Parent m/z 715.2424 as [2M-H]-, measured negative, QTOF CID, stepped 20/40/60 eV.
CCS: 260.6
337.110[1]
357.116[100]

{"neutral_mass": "358.1241", "formula": "C18H16F2N4O2", "smiles": "Cn1c(=O)[nH]c2ncc(-c3cccc(C(=O)NC4(C(F)F)CC4)c3)cc21"}
